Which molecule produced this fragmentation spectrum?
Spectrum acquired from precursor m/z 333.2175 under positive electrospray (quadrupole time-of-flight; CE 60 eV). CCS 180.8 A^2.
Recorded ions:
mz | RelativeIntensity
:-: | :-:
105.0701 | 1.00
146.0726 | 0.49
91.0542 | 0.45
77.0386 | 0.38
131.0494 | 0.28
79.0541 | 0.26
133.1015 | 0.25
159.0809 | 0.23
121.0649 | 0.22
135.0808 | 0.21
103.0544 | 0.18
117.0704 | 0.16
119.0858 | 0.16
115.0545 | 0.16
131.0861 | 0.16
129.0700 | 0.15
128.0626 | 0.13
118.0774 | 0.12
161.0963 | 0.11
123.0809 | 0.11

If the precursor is [M+H]+, then M = 333.2175 - 1.0073 = 332.2102 Da.
Elemental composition C19H28N2O3 (+0.7 ppm, RDBE 7), picked from 17 formulas within 10 ppm.
My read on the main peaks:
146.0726 C10H10O+, loss of C9H19N2O2
133.1015 C10H13+, loss of C9H16N2O3
131.0494 C9H7O+, loss of C10H22N2O2
105.0701 C8H9+, loss of C11H20N2O3
91.0542 C7H7+, loss of C12H22N2O3; benzyl/tropylium
79.0541 C6H7+, loss of C13H22N2O3
77.0386 C6H5+, loss of C13H24N2O3; phenyl
Product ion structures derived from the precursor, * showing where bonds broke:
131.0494 *COc1cc(C)ccc1C*
105.0701 *Cc1ccc(C)cc1*
91.0542 *c1ccc(C)cc1*
Verdict: C1(COc2cc(C)ccc2CNC(=O)N(C)C2CCC2)CCCO1 (formula C19H28N2O3).
